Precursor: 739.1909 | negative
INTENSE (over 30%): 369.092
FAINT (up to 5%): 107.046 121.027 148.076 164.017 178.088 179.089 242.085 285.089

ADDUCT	[2M-H]-
FORMULA	C19H18N2O4S
PRECURSOR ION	C38H35N4O8S2-
SMILES	c1ccc(C2CN(C(=O)Cc3coc(-c4cccs4)n3)CCO2)cc1O
NAME	1-[2-(3-hydroxyphenyl)morpholin-4-yl]-2-[2-(thiophen-2-yl)-1,3-oxazol-4-yl]ethan-1-one
INSTRUMENT	Bruker timsTOF Pro 2
COLLISION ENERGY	stepped 20/40/60 eV
CCS	258.7
